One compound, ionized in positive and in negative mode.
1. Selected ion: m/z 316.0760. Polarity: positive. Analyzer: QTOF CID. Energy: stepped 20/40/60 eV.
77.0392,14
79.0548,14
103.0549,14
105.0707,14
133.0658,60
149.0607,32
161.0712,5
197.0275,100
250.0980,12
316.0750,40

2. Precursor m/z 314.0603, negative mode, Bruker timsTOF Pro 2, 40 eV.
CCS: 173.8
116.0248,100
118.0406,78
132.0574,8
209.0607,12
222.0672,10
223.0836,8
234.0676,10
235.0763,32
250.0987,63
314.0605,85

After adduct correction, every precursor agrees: 315.0687 from 316.0760 as [M+H]+; 315.0676 from 314.0603 as [M-H]-.
Formula: C15H13N3O3S
Fragments: from the [M-H]- precursor, 118.0406 C6H4N3-; 116.0248 C6H2N3-
Smiles: CC1Cc2cc(S(=O)(=O)Nc3ccc(C#N)cn3)ccc2O1
